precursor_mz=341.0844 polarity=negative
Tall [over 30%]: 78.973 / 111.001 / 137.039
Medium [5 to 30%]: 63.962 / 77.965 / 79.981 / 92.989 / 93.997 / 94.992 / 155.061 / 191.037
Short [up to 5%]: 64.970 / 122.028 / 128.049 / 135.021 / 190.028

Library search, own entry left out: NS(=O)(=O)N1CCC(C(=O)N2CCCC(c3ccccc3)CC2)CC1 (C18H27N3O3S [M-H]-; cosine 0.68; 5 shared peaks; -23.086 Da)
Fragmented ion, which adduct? [M-H]-
Possible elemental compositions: C14H19ClN4O2S (-0.1 ppm), C14H25Cl2O3P (-0.5 ppm), C14H16ClF5N2 (-1.6 ppm), C14H18N2O6S (+9.1 ppm), C11H23ClN4O2S2 (-10.0 ppm); 100 CHNOPSFCl formulas within 10 ppm
Which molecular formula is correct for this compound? C14H19ClN4O2S
m/z 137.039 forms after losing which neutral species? C11H9ClN2
Proposed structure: CCCNS(=O)(=O)NCC(c1ccc(Cl)cc1)n1ccnc1
MS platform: Bruker timsTOF Pro 2
CE: 60 eV
CCS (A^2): 180.6
